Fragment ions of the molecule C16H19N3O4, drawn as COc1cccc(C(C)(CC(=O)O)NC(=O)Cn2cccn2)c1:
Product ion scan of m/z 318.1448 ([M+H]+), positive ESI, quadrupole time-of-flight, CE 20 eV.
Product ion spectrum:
mz Abundance
81.0456 0.10
109.0403 0.03
126.0669 1.00
147.0813 0.29
151.0761 0.46
175.0761 0.57
193.0868 0.14
CCS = 175.1
